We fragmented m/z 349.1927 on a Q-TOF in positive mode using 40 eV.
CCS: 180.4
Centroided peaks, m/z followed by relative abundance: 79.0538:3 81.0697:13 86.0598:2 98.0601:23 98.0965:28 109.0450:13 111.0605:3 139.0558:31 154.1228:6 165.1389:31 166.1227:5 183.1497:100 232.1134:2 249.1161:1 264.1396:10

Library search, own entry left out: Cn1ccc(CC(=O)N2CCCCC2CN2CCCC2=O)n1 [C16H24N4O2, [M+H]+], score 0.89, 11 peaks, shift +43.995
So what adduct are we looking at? [M+H]+
Composition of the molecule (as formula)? C19H25FN2O3
What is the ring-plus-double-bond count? 8
Canonical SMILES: COc1ccc(F)cc1CC(=O)N1CCCCC1CN1CCCC1=O
